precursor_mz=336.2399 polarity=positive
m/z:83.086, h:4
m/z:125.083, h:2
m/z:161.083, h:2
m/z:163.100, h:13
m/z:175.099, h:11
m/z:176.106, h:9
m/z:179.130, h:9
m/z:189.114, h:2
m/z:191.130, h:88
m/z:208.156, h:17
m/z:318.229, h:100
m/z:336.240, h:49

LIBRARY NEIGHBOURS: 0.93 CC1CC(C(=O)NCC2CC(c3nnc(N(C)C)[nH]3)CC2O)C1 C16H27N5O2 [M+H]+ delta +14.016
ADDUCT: [M+H]+
CANDIDATE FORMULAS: C17H29N5O2 (+1.5 ppm), C14H30FN5O3 (-1.9 ppm), C17H37NOS2 (+2.9 ppm), C15H28F3N5 (+8.8 ppm), C12H27F2N9 (-9.3 ppm); 11 CHNOPSFCl formulas within 10 ppm
FORMULA: C17H29N5O2
PRECURSOR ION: C17H30N5O2+
FRAGMENTS: 318.229 C17H28N5O+, 208.156 C10H18N5+, 191.130 C10H15N4+, 175.099 C9H11N4+, 163.100 C8H11N4+
NEUTRAL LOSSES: H2O (water) to 318.229
RDBE: 6
SMILES: CN(C)c1nnc(C2CC(O)C(CNC(=O)C3CC(C)(C)C3)C2)[nH]1
INSTRUMENT: Bruker timsTOF Pro 2
COLLISION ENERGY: stepped 20/40/60 eV
CCS: 185.0
